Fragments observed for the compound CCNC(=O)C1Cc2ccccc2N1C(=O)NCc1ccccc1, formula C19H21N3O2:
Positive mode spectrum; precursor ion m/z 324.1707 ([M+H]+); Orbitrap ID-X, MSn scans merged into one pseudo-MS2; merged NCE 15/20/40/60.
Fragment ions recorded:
- intense (> 30 %): 191.118 [C11H15N2O+], 118.065 [C8H8N+], 91.054 [C7H7+]
- moderate (5–30 %): 65.038
- faint (≤ 5 %): 279.113 [C17H15N2O2+], 251.118 [C16H15N2O+], 117.057 [C8H7N+], 46.065 [C2H8N+]
